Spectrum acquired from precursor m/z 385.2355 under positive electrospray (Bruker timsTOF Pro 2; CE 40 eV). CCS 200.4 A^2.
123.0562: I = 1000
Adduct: [M+H]+
Candidate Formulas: C20H28N6O2 (+2.2 ppm), C16H34ClFN4O3 (-5.5 ppm), C17H34F2N2O3S (+6.3 ppm); 51 CHNOPSFCl formulas within 10 ppm
Formula: C20H28N6O2
Precursor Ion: C20H29N6O2+
Fragments: 123.0562 C6H7N2O+
Smiles: Cc1nn(C)cc1C(=O)N1CC(CNC(=O)C2(C)CC2)C(c2cncn2C)C1
